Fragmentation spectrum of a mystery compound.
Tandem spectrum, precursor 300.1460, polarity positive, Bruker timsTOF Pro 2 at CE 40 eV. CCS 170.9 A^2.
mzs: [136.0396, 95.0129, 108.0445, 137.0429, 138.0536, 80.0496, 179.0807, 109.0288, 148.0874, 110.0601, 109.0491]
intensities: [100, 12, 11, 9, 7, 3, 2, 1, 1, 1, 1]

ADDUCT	[M+H]+
FORMULA	C15H17N5O2
GROUPS	amide, aniline nitrogen, pyridine, piperazine, pyrimidine
SMILES	Cn1cc(C(=O)N2CCN(c3ncccn3)CC2)ccc1=O
NAME	1-methyl-5-[4-(pyrimidin-2-yl)piperazine-1-carbonyl]-1,2-dihydropyridin-2-one
